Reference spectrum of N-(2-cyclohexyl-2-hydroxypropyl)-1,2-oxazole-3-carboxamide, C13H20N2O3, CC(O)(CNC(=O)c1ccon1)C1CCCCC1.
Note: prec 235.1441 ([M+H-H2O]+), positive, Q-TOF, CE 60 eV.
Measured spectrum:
```
67.0552 2
77.0383 6
79.0541 14
81.0696 27
96.0081 100
```
Collision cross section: 149.7
